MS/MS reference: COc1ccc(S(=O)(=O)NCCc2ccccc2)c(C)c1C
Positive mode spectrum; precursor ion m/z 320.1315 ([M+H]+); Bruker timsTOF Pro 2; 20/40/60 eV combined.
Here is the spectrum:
[77.039,32],[79.054,32],[91.054,47],[103.054,18],[105.034,10],[105.070,100],[107.086,26],[115.054,12]
[117.070,9],[120.057,12],[120.081,6],[135.081,45],[151.076,22],[199.043,83],[201.040,6]
